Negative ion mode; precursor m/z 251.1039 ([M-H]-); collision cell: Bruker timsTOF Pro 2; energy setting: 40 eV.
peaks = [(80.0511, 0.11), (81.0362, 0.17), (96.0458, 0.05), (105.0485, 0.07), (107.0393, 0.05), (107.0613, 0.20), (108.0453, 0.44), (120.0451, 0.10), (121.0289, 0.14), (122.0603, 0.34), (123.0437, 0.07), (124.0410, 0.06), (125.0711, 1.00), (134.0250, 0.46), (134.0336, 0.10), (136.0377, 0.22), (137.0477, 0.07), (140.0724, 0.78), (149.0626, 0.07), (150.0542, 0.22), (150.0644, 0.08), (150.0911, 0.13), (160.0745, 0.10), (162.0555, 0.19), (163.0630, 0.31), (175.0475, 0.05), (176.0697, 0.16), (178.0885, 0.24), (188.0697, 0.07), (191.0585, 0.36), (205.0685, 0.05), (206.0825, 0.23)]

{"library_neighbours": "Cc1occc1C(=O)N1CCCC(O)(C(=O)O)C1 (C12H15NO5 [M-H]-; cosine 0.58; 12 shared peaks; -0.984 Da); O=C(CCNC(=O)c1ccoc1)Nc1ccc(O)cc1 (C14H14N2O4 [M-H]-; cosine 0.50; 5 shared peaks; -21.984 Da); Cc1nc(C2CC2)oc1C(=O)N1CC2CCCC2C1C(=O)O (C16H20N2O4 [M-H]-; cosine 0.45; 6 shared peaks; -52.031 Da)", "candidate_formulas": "C12H16N2O4 (+0.7 ppm), C13H17FN2S (+6.1 ppm), C11H21ClO4 (-6.6 ppm); 14 CHNOPSFCl formulas within 10 ppm", "formula": "C12H16N2O4", "groups": "amide; alcohol; piperidine; furan", "smiles": "Cc1occc1C(=O)N1CCCC(O)(C(N)=O)C1"}
